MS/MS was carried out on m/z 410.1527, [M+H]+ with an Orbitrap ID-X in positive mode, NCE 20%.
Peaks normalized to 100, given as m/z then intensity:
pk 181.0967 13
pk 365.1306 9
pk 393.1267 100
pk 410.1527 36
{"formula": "C22H23N3O3S", "smiles": "NC(=O)C1CCN(C2CC(=O)N(c3ccccc3Sc3ccccc3)C2=O)CC1"}
